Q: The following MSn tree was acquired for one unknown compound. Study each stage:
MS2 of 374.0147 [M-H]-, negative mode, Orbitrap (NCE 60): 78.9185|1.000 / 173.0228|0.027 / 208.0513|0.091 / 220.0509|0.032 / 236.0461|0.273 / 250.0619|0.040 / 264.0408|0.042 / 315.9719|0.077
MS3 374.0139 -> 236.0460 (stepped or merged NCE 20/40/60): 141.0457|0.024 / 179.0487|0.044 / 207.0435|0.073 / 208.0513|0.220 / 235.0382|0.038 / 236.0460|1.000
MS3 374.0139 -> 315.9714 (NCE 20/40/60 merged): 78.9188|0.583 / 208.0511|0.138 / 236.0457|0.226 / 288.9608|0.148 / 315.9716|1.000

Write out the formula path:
C16H13BrN3O3- -(C3H6O)-> C13H7BrN3O2-
Q: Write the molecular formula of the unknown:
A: C16H14BrN3O3
Q: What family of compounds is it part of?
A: Diazanaphthalenes / Benzodiazines
Q: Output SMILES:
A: c1c(OC)c(OC)cc2ncnc(Nc3ccc(O)c(Br)c3)c12
Q: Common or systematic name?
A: WHI-P154
